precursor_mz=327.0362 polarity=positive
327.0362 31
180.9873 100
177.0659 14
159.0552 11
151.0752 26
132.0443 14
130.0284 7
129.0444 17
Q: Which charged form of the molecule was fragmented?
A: [M+H]+
Q: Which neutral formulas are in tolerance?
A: C10H10F4N4S2 (+1.9 ppm), C11H10ClF3N2O4 (+2.5 ppm), C17H11ClN2OS (+2.6 ppm), C7H15Cl2F2N4O2P (+3.5 ppm), C10H13F2N2O4PS (-3.8 ppm); 57 CHNOPSFCl formulas within 5 ppm
Q: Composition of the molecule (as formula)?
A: C17H11ClN2OS
Q: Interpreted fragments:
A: 180.9873 C9H6ClS+, 159.0552 C9H7N2O+, 129.0444 C8H5N2+
Q: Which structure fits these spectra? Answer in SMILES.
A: O=c1nc(Cc2csc3ccc(Cl)cc23)[nH]c2ccccc12
Q: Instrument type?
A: Orbitrap ID-X
Q: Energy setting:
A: NCE 45%
